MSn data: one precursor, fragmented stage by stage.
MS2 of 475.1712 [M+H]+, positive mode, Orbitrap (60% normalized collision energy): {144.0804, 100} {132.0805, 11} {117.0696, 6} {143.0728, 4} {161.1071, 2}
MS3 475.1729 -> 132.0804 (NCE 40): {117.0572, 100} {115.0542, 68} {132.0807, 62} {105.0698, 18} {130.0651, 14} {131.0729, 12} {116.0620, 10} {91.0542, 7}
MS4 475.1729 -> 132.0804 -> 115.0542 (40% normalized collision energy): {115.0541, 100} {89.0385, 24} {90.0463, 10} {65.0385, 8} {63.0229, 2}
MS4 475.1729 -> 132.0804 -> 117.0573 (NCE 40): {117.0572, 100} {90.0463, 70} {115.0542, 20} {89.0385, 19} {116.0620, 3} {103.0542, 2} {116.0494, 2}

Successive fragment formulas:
C24H31N2O4S2+ -(C15H21NO4S2)-> C9H10N+ -(H3N)-> C9H7+
C24H31N2O4S2+ -(C15H21NO4S2)-> C9H10N+ -(CH3)-> C8H7N+
formula	C24H30N2O4S2
smiles	CC(C)(C)c1ccc(S(=O)(=O)C2CS(=O)(=O)CC2NCCc2c[nH]c3ccccc23)cc1
